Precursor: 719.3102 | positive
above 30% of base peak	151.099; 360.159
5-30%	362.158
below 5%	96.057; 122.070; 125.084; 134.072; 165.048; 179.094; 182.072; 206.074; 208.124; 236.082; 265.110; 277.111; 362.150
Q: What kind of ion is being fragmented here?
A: [2M+H]+
Q: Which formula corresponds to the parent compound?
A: C18H22ClN5O
Q: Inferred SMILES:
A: C1(C(=O)N2CC(Cc3ccccc3Cl)C2)Cn2c(C)nnc2CN1C
Q: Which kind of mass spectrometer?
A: Bruker timsTOF Pro 2
Q: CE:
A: 60 eV
Q: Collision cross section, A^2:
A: 277.7
